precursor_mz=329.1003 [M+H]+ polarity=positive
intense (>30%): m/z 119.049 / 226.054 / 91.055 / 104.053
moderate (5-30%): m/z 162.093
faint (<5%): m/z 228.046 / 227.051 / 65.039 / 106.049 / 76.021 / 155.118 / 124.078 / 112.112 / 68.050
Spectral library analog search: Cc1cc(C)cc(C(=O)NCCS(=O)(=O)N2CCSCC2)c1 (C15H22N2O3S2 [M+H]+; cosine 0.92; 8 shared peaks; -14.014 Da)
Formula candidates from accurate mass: C14H20N2O3S2 (+4.5 ppm), C9H13ClN10O2 (+5.7 ppm), C12H22FO5PS (+6.3 ppm); 76 CHNOPSFCl formulas within 10 ppm
Neutral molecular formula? C14H20N2O3S2
What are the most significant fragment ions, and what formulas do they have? 226.054 C10H12NO3S+; 119.049 C8H7O+; 91.055 C7H7+
Can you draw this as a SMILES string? Cc1cccc(C(=O)NCCS(=O)(=O)N2CCSCC2)c1
Instrument: Bruker timsTOF Pro 2
Which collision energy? stepped 20/40/60 eV
Collision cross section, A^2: 177.6
